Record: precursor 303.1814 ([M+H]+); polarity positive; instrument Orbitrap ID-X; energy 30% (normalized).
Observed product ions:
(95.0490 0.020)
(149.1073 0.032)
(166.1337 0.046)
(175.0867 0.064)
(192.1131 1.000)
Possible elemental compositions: C16H22N4O2 (-0.5 ppm), C8H24ClFN8O (-1.5 ppm), C13H26ClF3N2 (+1.5 ppm), C15H26O6 (+3.9 ppm), C9H19FN10O (+4.6 ppm); 11 CHNOPSFCl formulas within 5 ppm. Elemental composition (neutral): C16H22N4O2. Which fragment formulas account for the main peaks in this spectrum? 192.1131 C10H14N3O+; 175.0867 C10H11N2O+; 166.1337 C9H16N3+; 149.1073 C9H13N2+. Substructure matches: urea, piperidine, furan, pyrazole. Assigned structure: Cc1cc(C2CCCN(C(=O)NCCc3ccco3)C2)n[nH]1.
